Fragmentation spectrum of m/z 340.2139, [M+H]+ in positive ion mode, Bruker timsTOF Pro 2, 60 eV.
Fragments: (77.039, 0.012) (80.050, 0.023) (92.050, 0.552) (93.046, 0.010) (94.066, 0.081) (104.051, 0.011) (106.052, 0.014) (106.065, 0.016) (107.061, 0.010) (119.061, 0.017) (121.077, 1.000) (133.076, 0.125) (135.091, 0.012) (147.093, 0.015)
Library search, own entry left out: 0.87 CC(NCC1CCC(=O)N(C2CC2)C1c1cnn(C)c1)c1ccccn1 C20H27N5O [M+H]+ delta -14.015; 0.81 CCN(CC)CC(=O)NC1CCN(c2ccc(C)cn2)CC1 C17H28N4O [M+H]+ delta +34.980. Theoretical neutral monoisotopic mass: 339.2059. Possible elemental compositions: C19H25N5O (+2.1 ppm), C11H29N7O3S (+4.0 ppm), C16H29N5OS (-7.8 ppm); 21 CHNOPSFCl formulas within 10 ppm. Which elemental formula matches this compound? C19H25N5O. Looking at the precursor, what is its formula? C19H26N5O+. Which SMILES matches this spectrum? Cc1ccnc(NCC2CCC(=O)N(C3CC3)C2c2cnn(C)c2)c1.
